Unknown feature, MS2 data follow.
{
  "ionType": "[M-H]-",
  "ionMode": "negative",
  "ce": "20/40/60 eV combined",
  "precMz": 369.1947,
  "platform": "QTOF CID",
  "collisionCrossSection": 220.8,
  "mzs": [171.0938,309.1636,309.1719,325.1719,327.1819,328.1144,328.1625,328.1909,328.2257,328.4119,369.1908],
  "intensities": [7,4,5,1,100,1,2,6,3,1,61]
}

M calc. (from [M-H]-): 369.1947 + 1.0073 = 370.2020 Da
Formula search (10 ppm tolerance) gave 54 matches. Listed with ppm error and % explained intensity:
C17H27FN4O4 +0.9 ppm, 95%
C20H26N4O3 +4.0 ppm, 95%
C10H24F2N10O3 +5.1 ppm, 95%
C15H27ClN8O +6.3 ppm, 95%
C14H27N8O2P +6.8 ppm, 95%
Tied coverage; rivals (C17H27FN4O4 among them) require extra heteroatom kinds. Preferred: C20H26N4O3, +4.0 ppm, RDBE 10.
Peak-by-peak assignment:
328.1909 C18H24N4O2-, loss of C2HO
327.1819 C18H23N4O2-, loss of ketene (C2H2O)
309.1719 C18H21N4O-, loss of C2H4O2
171.0938 C11H11N2-, loss of C9H14N2O3
Explained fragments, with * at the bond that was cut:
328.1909 *N1CC(O)CC1C(=O)NC(C)c1ccc(-n2nc(C)cc2C)cc1
327.1819 *N1CC(O)CC1C(=O)NC(C)c1ccc(-n2nc(C)cc2C)cc1
309.1719 *C1CC(C(=O)NC(C)c2ccc(-n3nc(C)cc3C)cc2)N(*)C1
171.0938 *c1ccc(-n2nc(C)cc2C)cc1
Solution: (2R,4R)-1-acetyl-N-{1-[4-(3,5-dimethyl-1H-pyrazol-1-yl)phenyl]ethyl}-4-hydroxypyrrolidine-2-carboxamide (C20H26N4O3), SMILES CC(=O)N1CC(O)CC1C(=O)NC(C)c1ccc(-n2nc(C)cc2C)cc1.
Some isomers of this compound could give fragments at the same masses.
